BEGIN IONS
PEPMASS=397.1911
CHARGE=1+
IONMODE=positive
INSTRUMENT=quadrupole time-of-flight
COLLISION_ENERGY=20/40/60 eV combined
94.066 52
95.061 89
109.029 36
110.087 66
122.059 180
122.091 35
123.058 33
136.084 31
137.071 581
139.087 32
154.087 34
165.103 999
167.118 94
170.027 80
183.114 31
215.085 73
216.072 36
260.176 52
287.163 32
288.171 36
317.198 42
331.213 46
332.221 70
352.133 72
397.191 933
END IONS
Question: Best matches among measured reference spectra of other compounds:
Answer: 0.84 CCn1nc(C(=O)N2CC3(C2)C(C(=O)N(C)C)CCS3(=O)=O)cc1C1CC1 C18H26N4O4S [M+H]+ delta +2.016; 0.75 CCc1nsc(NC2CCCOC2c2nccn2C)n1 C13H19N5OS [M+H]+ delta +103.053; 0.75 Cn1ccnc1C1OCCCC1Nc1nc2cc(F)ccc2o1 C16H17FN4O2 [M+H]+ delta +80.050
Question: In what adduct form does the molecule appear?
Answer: [M+H]+
Question: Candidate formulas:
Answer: C18H28N4O4S (+1.8 ppm), C17H30ClFN2O5 (+2.8 ppm), C15H27ClF2N6O2 (-3.5 ppm), C11H25FN10O3S (+5.7 ppm), C12H28ClF3N6O3 (-6.4 ppm); 91 CHNOPSFCl formulas within 10 ppm
Question: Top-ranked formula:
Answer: C18H28N4O4S
Question: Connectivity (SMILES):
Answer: CCn1nc(C(C)C)cc1C(=O)N1CC2(C1)C(C(=O)N(C)C)CCS2(=O)=O
